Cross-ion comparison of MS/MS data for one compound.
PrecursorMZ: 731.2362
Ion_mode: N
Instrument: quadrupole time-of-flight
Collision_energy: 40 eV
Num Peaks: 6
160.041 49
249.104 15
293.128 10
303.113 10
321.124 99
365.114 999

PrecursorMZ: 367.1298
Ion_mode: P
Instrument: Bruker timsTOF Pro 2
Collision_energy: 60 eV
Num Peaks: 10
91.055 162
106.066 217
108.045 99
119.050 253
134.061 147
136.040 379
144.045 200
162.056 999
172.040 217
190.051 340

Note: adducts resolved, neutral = 366.1217 from 731.2362 as [2M-H]-, 366.1225 from 367.1298 as [M+H]+.
Q: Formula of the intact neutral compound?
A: C20H18N2O5
Q: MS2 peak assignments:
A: from the [2M-H]- precursor, 365.114 C20H17N2O5-, 321.124 C19H17N2O3-, 160.041 C9H6NO2-
Q: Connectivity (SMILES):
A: CC1Oc2c(cccc2C(=O)N2CCc3cccc(C(=O)O)c3C2)NC1=O
